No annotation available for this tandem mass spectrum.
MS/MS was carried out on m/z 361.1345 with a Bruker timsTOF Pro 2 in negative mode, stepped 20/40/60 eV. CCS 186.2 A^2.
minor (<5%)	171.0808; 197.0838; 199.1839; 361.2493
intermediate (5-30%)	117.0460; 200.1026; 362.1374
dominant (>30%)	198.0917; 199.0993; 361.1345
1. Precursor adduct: [M-H]-
2. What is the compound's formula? C17H22N4O3S
3. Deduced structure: c1(NS(=O)(=O)CC2CCCCO2)ccccc1-c1nc(C2CC2)n[nH]1
4. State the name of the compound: N-[2-(3-cyclopropyl-1H-1,2,4-triazol-5-yl)phenyl]-1-(oxan-2-yl)methanesulfonamide
